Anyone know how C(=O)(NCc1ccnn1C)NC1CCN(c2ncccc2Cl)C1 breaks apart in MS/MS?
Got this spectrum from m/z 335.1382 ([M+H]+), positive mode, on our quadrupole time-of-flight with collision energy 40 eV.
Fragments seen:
- abundant (> 30 %): 95.060 [C5H7N2+] / 181.053 [C9H10ClN2+]
- less abundant (5–30 %): 141.022 [C6H6ClN2+] / 153.022 [C7H6ClN2+] / 179.037 [C9H8ClN2+] / 224.058 [C10H11ClN3O+]
